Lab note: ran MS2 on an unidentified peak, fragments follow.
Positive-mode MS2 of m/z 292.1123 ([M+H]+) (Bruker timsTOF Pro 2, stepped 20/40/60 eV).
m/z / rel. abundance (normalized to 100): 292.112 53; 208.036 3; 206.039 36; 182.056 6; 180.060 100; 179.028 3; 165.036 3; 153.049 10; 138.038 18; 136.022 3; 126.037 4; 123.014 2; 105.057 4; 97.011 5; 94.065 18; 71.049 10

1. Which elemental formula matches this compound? C14H17N3O2S
2. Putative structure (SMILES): Cn1cccc1-c1csc(NC(=O)CC2CCCO2)n1
3. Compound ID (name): N-[4-(1-methyl-1H-pyrrol-2-yl)-1,3-thiazol-2-yl]-2-(oxolan-2-yl)acetamide
